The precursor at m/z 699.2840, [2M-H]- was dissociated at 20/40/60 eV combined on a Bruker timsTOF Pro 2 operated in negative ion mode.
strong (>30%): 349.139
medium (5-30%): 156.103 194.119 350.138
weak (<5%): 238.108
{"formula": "C15H21F3N2O4", "smiles": "O=C(O)CCC1CCCCN1C(=O)C1CC(=O)N(CC(F)(F)F)C1"}
